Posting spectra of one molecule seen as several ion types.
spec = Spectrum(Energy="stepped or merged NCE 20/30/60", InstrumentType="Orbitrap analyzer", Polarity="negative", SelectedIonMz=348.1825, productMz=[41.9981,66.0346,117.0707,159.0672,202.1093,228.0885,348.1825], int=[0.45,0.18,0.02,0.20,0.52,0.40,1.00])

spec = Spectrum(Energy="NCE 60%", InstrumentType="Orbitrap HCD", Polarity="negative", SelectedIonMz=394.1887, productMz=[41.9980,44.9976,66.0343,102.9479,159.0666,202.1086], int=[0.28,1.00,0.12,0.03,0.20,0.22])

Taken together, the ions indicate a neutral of 349.1898 from 348.1825 as [M-H]-, 349.1905 from 394.1887 as [M+HCOO]-.
Formula	C20H23N5O
Fragments	from the [M-H]- precursor, 228.0885 C11H10N5O-; 202.1093 C10H12N5-; 159.0672 C8H7N4-; 66.0346 C4H4N-; 41.9981 CNO-
Smiles	CCC(C(=O)NCCNc1ccc(-n2cccc2)nn1)c1ccccc1
